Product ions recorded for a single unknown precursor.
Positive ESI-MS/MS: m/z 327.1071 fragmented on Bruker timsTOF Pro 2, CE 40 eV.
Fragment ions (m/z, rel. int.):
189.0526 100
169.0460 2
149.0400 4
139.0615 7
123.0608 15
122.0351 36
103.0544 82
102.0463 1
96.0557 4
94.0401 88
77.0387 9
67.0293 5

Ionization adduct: [M+H]+. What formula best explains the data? C14H13F3N4O2. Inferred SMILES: CC(NC(=O)c1nccnc1N)c1ccc(OC(F)(F)F)cc1.
